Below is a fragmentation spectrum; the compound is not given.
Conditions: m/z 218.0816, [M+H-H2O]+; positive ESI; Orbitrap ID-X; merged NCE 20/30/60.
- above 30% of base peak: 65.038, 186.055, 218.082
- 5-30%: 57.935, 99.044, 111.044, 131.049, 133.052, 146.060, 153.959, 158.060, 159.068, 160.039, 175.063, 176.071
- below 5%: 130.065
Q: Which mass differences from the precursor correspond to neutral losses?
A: CH4O (methanol) to 186.055
Q: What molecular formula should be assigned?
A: C12H13NO4
Q: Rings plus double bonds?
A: 7
Q: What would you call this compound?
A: 3-(4-HYDROXYPHENYL)-4,5-DIHYDRO-5-ISOXAZOLE-ACETIC ACID METHYL ESTER
Q: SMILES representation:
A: COC(=O)CC1CC(c2ccc(O)cc2)=NO1
